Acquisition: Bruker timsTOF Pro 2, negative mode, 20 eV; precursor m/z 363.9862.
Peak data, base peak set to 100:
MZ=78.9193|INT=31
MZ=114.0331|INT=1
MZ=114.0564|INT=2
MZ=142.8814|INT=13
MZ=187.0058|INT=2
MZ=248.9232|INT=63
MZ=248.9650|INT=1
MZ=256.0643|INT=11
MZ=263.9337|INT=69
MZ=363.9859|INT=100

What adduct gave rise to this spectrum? [M-H]-
State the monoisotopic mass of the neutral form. 364.9933
Identify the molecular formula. C12H16BrNO5S
Class-specific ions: 78.9193 = bromide
IHD? 5
Best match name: 2-(2-bromo-4-methoxybenzenesulfonamido)pentanoic acid
Which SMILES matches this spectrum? CCCC(NS(=O)(=O)c1ccc(OC)cc1Br)C(=O)O
